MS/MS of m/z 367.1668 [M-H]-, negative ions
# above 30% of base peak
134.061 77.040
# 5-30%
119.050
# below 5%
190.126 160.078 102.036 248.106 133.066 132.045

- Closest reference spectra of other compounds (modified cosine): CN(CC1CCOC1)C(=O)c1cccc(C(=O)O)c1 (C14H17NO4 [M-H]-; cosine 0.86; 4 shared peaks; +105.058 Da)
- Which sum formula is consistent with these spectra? C21H24N2O4
- What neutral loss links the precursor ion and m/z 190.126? C9H7NO3
- Give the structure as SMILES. CN(CC1OCCN(C)C1c1ccccc1)C(=O)c1cccc(C(=O)O)c1
- MS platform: Bruker timsTOF Pro 2
- Which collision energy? 40 eV
- CCS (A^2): 188.8
